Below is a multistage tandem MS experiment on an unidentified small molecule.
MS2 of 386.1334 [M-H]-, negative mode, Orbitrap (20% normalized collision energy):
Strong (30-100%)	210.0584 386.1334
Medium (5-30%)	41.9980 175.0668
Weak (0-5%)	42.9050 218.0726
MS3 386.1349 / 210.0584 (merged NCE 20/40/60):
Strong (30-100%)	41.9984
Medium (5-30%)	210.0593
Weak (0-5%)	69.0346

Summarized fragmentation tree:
C20H21FN3O2S-, minus C10H9FN2 gives C10H12NO2S-
Question: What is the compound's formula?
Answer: C20H22FN3O2S
Question: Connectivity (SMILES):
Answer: Cn1nc(-c2ccc(F)cc2)cc1C(=O)NCCC(CCO)c1cccs1
